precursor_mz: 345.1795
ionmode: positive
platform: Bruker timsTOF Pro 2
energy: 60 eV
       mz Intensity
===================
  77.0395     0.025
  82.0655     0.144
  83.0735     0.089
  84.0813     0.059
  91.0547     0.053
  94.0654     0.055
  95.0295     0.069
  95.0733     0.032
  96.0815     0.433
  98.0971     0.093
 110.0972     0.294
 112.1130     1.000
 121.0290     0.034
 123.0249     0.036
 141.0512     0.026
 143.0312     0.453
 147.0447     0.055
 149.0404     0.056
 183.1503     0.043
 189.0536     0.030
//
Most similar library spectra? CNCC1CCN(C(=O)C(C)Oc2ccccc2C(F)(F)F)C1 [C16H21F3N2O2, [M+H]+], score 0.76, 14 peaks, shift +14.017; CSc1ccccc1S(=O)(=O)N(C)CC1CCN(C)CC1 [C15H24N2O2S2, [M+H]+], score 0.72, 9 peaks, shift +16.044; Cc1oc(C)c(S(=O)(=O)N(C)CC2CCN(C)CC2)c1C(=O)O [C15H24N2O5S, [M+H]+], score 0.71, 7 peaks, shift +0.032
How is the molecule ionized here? [M+H]+
Write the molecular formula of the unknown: C17H23F3N2O2
What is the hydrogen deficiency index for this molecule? 6
Putative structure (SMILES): O=C(NCC1CCN(C)CC1)C(C)Oc1ccccc1C(F)(F)F
